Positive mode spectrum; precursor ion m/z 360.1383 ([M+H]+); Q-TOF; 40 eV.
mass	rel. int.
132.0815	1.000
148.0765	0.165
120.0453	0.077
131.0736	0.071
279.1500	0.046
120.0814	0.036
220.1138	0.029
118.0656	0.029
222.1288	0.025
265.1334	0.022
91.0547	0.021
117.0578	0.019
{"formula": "C18H21N3O3S", "fragments": "279.1500 C18H19N2O+; 148.0765 C9H10NO+; 132.0815 C9H10N+; 131.0736 C9H9N+; 120.0814 C8H10N+; 120.0453 C7H6NO+", "groups": "amide, aniline nitrogen, sulfonamide, benzene ring", "smiles": "CNC(=O)c1ccc(CN2CCCc3ccc(S(N)(=O)=O)cc32)cc1"}
